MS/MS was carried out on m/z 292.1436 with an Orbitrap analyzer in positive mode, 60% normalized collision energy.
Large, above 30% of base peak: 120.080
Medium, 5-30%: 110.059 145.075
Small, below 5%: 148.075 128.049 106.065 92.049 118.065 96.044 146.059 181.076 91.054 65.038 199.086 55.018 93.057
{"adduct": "[M+H]+", "neutral_mass": "291.1372", "formula": "C18H17N3O", "rdbe": "12", "name": "4-(pyridin-2-yl)-N-(quinolin-3-yl)butanamide", "smiles": "C(CCc1ccccn1)C(=O)Nc1cnc2ccccc2c1"}
